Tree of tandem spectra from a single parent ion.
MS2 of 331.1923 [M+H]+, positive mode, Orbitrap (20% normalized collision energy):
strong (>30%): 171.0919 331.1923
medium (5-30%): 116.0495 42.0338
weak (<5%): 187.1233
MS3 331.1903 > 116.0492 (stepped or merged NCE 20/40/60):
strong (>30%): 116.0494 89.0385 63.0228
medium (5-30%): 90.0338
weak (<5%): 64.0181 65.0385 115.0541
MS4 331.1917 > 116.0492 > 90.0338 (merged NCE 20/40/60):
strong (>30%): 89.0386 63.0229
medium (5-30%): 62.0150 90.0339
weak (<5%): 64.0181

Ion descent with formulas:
C21H23N4+ -(C13H17N3)-> C8H6N+ -(C2H2)-> C6H4N+
1. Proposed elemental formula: C21H22N4
2. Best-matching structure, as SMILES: CC(C)c1nc2ccccc2n1C1CN(Cc2cccc(C#N)c2)C1
